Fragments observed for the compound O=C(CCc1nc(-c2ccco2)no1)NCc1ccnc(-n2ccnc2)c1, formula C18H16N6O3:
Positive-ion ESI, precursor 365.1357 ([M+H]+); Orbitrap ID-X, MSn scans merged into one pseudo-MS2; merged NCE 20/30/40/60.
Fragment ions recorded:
mz,intensity
64.0307,50
80.0495,53
91.0417,54
95.0491,50
104.0494,93
107.0604,105
109.0522,66
131.0604,414
132.0682,57
157.0635,69
158.0712,481
159.0792,443
173.0824,378
176.0820,66
257.1033,999
365.1352,388
